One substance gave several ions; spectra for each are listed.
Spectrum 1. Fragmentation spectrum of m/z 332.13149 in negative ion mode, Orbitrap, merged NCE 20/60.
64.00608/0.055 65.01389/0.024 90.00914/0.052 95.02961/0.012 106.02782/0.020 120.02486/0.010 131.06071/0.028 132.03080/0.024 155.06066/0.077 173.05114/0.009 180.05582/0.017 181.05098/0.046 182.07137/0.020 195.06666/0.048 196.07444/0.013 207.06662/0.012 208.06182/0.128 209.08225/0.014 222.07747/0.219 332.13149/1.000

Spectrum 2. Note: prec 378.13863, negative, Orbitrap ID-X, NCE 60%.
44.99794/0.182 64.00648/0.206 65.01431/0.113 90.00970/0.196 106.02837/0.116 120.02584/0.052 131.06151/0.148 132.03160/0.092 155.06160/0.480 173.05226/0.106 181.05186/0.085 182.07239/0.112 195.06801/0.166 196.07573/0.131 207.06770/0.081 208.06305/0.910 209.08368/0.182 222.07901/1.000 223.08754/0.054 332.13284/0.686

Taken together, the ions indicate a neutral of 333.1388 from 332.13149 as [M-H]-; 333.1404 from 378.13863 as [M+HCOO]-.
- What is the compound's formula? C19H16FN5
- Note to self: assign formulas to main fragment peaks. from the [M+HCOO]- precursor, 332.13284 C19H15FN5-, 222.07901 C12H8N5-, 209.08368 C12H9N4-, 208.06305 C11H6N5-, 195.06801 C11H7N4-
- Output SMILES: Cc1ccccc1-n1ncc2c(NCc3ccc(F)cc3)ncnc21
